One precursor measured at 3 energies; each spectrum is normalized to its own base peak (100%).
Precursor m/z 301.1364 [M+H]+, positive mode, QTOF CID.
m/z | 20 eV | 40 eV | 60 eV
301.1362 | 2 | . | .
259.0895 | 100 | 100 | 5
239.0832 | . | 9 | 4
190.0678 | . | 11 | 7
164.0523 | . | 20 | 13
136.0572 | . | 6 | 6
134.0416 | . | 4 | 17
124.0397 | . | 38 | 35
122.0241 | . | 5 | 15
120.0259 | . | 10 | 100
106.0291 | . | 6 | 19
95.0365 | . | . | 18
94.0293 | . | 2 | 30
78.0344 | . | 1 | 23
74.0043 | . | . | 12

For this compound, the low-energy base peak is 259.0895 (C11H13F2N2O3+) and the high-energy base peak is 120.0259 (C4H4F2NO+).
Q: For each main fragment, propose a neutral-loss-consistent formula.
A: 259.0895 C11H13F2N2O3+; 164.0523 C6H8F2NO2+; 134.0416 C5H6F2NO+; 124.0397 C6H6NO2+; 122.0241 C6H4NO2+; 120.0259 C4H4F2NO+; 106.0291 C6H4NO+; 95.0365 C5H5NO+
Q: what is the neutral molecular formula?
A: C14H18F2N2O3
Q: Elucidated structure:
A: CC(C)Oc1ccc(C(=O)N2CCOCC(F)(F)C2)cn1
